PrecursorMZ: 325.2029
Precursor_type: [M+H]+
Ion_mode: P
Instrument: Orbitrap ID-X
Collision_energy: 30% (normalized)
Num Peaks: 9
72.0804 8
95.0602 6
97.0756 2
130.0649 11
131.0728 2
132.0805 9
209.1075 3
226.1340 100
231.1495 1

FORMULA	C19H24N4O
GROUPS	amide; tertiary amine; benzene ring; pyrrolidine; pyrazole
SMILES	Cc1cc(CN2Cc3ccccc3CC2C(=O)N2CCCC2)n[nH]1
